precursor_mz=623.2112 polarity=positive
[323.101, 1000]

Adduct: [2M+Na]+
Formula: C16H16N2O4
Instrument: Bruker timsTOF Pro 2
Collision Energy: 20/40/60 eV combined
Ccs: 235.0
